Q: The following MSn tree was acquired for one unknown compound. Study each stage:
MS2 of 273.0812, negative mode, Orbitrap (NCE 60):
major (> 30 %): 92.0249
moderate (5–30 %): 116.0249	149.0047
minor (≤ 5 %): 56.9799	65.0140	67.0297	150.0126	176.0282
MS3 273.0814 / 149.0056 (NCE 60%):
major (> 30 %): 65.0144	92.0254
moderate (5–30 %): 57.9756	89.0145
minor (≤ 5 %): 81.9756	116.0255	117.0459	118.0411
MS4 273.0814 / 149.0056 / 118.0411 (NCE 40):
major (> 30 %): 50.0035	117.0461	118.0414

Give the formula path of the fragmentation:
C13H13N4OS-, minus C7H10NO gives C6H3N3S-
Q: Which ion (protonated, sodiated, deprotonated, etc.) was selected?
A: [M-H]-
Q: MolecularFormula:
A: C13H14N4OS
Q: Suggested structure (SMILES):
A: C=CCN(C(=O)c1csc(-c2cnc[nH]2)n1)C1CC1
